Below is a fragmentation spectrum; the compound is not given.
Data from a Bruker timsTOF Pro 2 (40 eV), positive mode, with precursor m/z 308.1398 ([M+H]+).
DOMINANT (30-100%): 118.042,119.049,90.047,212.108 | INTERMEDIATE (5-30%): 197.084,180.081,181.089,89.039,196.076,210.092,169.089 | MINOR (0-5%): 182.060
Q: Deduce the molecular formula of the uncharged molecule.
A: C18H17N3O2
Q: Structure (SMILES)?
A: COc1cccc(NC(=O)c2ccc(Cn3ccnc3)cc2)c1
